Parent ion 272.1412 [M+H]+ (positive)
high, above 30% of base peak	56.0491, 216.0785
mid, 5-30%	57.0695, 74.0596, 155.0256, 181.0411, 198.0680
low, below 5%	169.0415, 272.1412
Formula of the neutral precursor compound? C14H22ClNO2. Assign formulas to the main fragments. 216.0785 C10H15ClNO2+; 181.0411 C10H10ClO+; 74.0596 C3H8NO+; 57.0695 C4H9+; 56.0491 C3H6N+. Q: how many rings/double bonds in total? 4. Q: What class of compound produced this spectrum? Phenol ethers. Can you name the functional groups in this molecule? alcohol, secondary amine, benzene ring, aryl chloride. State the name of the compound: Bupranolol. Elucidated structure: Cc1ccc(Cl)c(OCC(O)CNC(C)(C)C)c1. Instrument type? Orbitrap ID-X. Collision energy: NCE 30.
